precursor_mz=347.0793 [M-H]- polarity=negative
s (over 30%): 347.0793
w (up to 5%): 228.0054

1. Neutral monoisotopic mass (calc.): 348.0868
2. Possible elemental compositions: C13H15F3N4O2S (-0.6 ppm), C12H18Cl2N6O2 (-0.7 ppm), C14H16F3N2O3P (+4.3 ppm); 49 CHNOPSFCl formulas within 5 ppm
3. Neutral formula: C13H15F3N4O2S
4. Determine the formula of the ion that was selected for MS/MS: C13H14F3N4O2S-
5. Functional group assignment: sulfonamide, pyridine, pyrazole, trifluoromethyl
6. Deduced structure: Cn1nc(C(F)(F)F)cc1S(=O)(=O)NCCCc1ccccn1
7. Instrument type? Orbitrap ID-X
8. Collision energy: 20% (normalized)
